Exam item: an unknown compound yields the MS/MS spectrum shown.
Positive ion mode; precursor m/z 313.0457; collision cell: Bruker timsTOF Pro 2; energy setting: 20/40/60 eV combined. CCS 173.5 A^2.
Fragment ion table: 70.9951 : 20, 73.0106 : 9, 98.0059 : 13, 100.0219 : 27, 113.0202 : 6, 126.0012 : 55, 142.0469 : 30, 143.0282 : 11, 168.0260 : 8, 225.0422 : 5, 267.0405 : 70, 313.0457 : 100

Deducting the [M+H]+ adduct from the precursor gives 313.0457 - 1.0073 = 312.0384 Da.
Entry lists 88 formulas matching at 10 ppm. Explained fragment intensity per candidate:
C13H10F2N2O3S +1.3 ppm, 100%
C10H11F3N2O4S -2.4 ppm, 100%
C8H14ClFN6S2 -3.1 ppm, 98%
C8H5F5N6O2 -3.2 ppm, 97%
Equally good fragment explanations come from C13H10F2N2O3S and C10H11F3N2O4S. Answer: C13H10F2N2O3S, with +1.3 ppm error and RDBE 9.
The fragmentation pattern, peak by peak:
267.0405 C12H9F2N2OS+, loss of formic acid (or H2O + CO) (CH2O2)
168.0260 C8H4F2NO+, loss of C5H7NO2S
142.0469 C7H6F2N+, loss of C6H5NO3S
126.0012 C5H4NOS+, loss of C8H7F2NO2
113.0202 C6H3F2+, loss of C7H8N2O3S
100.0219 C4H6NS+, loss of C9H5F2NO3
98.0059 C4H4NS+, loss of C9H7F2NO3
Possible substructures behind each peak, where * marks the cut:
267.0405 *C(NC(=O)c1scnc1C)c1ccc(F)c(F)c1
142.0469 *NC(*)c1ccc(F)c(F)c1
126.0012 *C(=O)c1scnc1C
113.0202 *c1ccc(F)c(F)c1
Formula C13H10F2N2O3S - structure Cc1ncsc1C(=O)NC(C(=O)O)c1ccc(F)c(F)c1.
